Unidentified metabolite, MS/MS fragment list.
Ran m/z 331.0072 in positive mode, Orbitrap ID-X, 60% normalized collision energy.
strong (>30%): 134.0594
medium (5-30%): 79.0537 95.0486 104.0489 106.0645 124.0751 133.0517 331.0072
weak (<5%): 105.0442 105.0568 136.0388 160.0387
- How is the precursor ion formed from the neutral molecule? [M+H]+
- What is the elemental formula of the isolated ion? C15H12BrN2O2+
- Interpreted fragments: 160.0387 C9H6NO2+, 134.0594 C8H8NO+, 133.0517 C8H7NO+, 106.0645 C7H8N+, 105.0568 C7H7N+, 104.0489 C7H6N+, 79.0537 C6H7+
- m/z 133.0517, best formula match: C8H7NO+
- Assign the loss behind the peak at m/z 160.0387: C6H6BrN
- Which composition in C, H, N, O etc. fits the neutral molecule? C15H11BrN2O2
- Deduced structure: Cc1ccc2oc(C(=O)Nc3cccc(Br)c3)cc2n1
